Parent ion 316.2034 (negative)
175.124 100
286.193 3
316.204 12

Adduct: [M-H]-
Formula: C18H27N3O2
Fragments: 286.193 C17H24N3O-, 175.124 C11H15N2-
Smiles: CC1CCCN(c2cc(C(=O)NC3CCOC3(C)C)ccn2)C1
Instrument: Bruker timsTOF Pro 2
Collision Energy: 40 eV
Ccs: 188.9
